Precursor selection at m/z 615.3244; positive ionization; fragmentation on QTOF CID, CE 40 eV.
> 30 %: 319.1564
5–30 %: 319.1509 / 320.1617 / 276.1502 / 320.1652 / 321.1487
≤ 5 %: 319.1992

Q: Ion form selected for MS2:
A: [2M+Na]+
Q: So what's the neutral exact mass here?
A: 296.1671
Q: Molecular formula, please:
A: C14H24N4OS
Q: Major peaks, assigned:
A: 319.1564 C14H24N4NaOS+, 276.1502 C13H23N3NaS+
Q: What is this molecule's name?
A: 4-[(5-tert-butyl-1,3-thiazol-2-yl)methyl]-1,4-diazepane-1-carboxamide
Q: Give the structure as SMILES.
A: CC(C)(C)c1cnc(CN2CCCN(C(N)=O)CC2)s1
